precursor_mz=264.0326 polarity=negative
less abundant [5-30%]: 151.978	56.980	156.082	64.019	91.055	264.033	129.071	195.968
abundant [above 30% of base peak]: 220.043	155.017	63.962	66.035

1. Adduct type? [M-H]-
2. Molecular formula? C12H11NO4S
3. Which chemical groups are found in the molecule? carboxylic acid, benzene ring
4. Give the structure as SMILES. c1c(C(=O)O)ccn1S(=O)(=O)c1ccc(C)cc1
5. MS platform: Orbitrap ID-X, MSn scans merged into one pseudo-MS2
6. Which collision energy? NCE 15/20/40/60 merged
